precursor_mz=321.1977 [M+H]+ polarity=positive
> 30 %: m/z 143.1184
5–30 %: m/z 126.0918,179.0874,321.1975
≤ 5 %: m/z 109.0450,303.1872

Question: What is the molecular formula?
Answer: C18H25FN2O2
Question: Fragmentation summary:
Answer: 303.1872 C18H24FN2O+, 179.0874 C11H12FO+, 143.1184 C7H15N2O+, 126.0918 C7H12NO+
Question: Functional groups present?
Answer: amide; lactam; benzene ring; aryl fluoride
Question: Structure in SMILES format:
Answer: N1C(=O)CC(CNC(=O)CC(C)Cc2cccc(F)c2)CC1C
Question: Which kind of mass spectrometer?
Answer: Bruker timsTOF Pro 2
Question: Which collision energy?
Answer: 20 eV
Question: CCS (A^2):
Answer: 172.5
